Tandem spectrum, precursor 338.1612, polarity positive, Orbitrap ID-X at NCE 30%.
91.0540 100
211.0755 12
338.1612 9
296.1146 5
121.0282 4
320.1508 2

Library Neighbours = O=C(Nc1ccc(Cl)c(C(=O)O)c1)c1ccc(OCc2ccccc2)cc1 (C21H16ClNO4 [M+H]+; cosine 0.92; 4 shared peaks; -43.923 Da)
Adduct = [M+H]+
Formula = C18H19N5O2
Fragments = 296.1146 C15H14N5O2+; 211.0755 C14H11O2+; 121.0282 C7H5O2+; 91.0540 C7H7+
Diagnostic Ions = 91.0540 = benzyl/tropylium
Groups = amide; benzene ring
Smiles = CCCn1nnc(NC(=O)c2cccc(OCc3ccccc3)c2)n1
